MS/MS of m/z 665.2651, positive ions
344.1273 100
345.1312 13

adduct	[2M+Na]+
formula	C17H20FNO4
instrument	Bruker timsTOF Pro 2
collision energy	40 eV
ccs	241.9
